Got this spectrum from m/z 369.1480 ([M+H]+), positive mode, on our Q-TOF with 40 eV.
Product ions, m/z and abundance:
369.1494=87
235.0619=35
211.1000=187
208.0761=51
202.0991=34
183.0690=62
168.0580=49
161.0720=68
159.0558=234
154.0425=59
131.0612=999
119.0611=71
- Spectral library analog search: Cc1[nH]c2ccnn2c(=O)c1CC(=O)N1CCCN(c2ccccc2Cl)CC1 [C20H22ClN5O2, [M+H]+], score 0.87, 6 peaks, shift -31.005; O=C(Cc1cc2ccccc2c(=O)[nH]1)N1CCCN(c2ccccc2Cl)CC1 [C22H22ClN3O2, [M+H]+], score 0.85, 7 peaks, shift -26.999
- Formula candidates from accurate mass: C20H21ClN4O (+0.9 ppm), C12H22ClF5N4O (+1.3 ppm), C16H26ClFO6 (+1.4 ppm), C18H17FN6O2 (+2.8 ppm), C13H24N2O10 (-6.4 ppm); 99 CHNOPSFCl formulas within 10 ppm
- Give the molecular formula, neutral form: C20H21ClN4O
- Precursor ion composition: C20H22ClN4O+
- DBE: 12
- Elucidated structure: O=C(Cc1c[nH]c2ncccc12)N1CCCN(c2ccccc2Cl)CC1
